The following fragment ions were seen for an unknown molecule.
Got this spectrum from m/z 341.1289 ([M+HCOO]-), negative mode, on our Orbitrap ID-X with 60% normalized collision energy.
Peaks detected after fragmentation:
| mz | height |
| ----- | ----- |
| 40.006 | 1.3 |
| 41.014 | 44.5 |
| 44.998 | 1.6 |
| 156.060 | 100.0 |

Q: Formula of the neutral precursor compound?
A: C13H20N4O2S
Q: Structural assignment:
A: C1=CC(CO)CC1NC(=O)Nc1nc(C(C)(C)C)ns1
